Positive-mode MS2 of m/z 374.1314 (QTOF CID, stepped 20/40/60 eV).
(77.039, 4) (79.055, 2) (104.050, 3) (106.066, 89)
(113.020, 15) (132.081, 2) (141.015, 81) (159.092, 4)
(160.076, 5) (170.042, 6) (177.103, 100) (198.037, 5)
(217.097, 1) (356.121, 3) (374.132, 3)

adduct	[M+H]+
candidate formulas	C19H17F2N3O3 (+0.9 ppm), C18H25Cl2NO3 (+8.0 ppm), C15H21F2N5S2 (+9.3 ppm); 102 CHNOPSFCl formulas within 10 ppm
formula	C19H17F2N3O3
precursor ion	C19H18F2N3O3+
smiles	O=C(CNC(=O)c1ccc(F)c(F)c1)NC1CCN(c2ccccc2)C1=O
